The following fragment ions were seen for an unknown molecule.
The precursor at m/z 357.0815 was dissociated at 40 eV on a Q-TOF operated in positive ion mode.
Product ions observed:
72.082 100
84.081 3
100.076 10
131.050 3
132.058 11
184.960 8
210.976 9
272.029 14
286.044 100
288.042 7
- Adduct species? [M+H]+
- Monoisotopic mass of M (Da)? 356.0736
- Precursor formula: C15H22BrN2O3+
- Based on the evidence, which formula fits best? C15H21BrN2O3
- Hydrogen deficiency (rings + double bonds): 6
- Present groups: lactam; alcohol; tertiary amine; benzene ring; aryl bromide
- Please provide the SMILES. CC1C(=O)NCCCN1CC(O)COc1cccc(Br)c1
